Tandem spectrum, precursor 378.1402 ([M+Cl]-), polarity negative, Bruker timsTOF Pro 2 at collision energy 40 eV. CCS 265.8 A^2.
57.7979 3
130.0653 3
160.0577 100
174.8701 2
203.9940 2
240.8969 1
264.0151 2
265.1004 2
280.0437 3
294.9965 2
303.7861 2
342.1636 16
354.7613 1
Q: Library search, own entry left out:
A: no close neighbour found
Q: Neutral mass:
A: 343.1696
Q: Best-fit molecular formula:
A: C19H22FN3O2
Q: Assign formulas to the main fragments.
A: 342.1636 C19H21FN3O2-; 160.0577 C10H7FN-
Q: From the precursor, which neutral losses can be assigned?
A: ClH (hydrogen chloride) to 342.1636
Q: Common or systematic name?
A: 7-fluoro-2-methyl-N-[(5-oxo-1-propylpyrrolidin-3-yl)methyl]quinoline-3-carboxamide
Q: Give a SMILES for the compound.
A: CCCN1CC(CNC(=O)c2cc3ccc(F)cc3nc2C)CC1=O
